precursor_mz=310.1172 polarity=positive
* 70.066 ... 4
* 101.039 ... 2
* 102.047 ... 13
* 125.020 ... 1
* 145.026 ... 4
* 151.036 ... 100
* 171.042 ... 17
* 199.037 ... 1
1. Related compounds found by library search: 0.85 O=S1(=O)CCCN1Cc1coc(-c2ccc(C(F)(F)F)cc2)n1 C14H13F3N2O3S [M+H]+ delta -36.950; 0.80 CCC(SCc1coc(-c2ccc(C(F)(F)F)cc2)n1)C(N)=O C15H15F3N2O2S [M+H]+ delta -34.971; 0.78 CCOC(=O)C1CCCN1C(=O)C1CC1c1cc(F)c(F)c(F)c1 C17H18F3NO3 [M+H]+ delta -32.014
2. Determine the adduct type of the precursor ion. [M+H]+
3. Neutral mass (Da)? 309.1089
4. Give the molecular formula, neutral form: C15H14F3N3O
5. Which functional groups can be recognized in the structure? primary amine; benzene ring; trifluoromethyl
6. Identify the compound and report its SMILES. NC1(c2noc(C=Cc3ccc(C(F)(F)F)cc3)n2)CCC1
7. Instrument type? Bruker timsTOF Pro 2
8. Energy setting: 60 eV
